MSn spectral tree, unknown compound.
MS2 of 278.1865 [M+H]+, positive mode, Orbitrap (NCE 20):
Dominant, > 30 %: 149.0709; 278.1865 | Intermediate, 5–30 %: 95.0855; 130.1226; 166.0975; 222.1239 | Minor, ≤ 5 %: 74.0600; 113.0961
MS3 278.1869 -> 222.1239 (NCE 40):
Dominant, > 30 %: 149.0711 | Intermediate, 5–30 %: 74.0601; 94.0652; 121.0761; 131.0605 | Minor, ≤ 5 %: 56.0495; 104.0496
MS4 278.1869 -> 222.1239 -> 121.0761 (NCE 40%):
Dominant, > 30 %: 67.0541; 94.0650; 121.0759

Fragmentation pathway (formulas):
C15H24N3O2+ -(C4H8)-> C11H16N3O2+ -(C4H7NO2)-> C7H9N2+
1. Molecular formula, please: C15H23N3O2
2. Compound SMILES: CC(C)c1ncncc1C(=O)NC1CCOC(C)(C)C1
